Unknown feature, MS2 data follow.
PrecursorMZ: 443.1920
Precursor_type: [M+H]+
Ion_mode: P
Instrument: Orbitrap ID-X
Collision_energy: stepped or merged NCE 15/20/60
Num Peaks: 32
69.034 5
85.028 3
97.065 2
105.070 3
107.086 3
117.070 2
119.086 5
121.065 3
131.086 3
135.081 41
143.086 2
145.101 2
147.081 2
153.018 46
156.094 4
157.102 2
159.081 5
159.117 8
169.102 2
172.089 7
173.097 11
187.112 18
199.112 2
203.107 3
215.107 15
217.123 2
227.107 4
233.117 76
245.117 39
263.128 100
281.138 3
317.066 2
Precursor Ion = C21H31O10+
Fragments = 263.128 C15H19O4+, 245.117 C15H17O3+, 233.117 C14H17O3+, 215.107 C14H15O2+, 187.112 C13H15O+, 173.097 C12H13O+, 159.117 C12H15+, 135.081 C9H11O+
Formula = C21H30O10
Np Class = Terpenoids > Apocarotenoids > Apocarotenoids(ε-)
Smiles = C1C(=O)C=C(C)C(O)(C=CC(C)=CC(=O)O)C1(C)COC1OC(CO)C(O)C(O)C1O
Reported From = Persea americana
